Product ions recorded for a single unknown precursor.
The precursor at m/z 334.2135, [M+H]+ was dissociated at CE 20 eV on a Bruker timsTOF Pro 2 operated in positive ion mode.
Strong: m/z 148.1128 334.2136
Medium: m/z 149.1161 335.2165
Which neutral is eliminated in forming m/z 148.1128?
C8H14N2O3
Composition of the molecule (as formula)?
C18H27N3O3
Predicted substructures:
amide, methoxy, tertiary amine, carbamate, benzene ring
Propose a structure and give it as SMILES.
COC(=O)N1CCCN(C(=O)C(Cc2ccccc2)N(C)C)CC1
